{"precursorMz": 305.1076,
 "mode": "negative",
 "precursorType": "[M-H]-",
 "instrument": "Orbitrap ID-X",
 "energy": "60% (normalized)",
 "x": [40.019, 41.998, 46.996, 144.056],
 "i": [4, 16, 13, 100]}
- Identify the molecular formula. C14H18N4O2S
- Identify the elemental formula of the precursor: C14H17N4O2S-
- Note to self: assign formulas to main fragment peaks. 46.996 CH3S-; 41.998 CNO-; 40.019 C2H2N-
- Degree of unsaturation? 8
- Please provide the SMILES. CSCCC(CO)NC(=O)c1cc(-c2ccccn2)n[nH]1
- Chemical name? N-)1-hydroxy-4-(methylsulfanyl)butan-2-yl(-3-(pyridin-2-yl)-1H-pyrazole-5-carboxamide
